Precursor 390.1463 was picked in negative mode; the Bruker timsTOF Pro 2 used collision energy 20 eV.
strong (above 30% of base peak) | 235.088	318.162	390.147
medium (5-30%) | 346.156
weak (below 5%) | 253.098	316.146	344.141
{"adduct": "[M-H]-", "formula": "C22H21N3O4", "fragments": "346.156 C21H20N3O2-; 318.162 C20H20N3O-; 235.088 C15H11N2O-", "rdbe": "14", "smiles": "Cc1ccc(-c2nnc(-c3ccc(C(=O)N4CCCCC4C(=O)O)cc3)o2)cc1"}
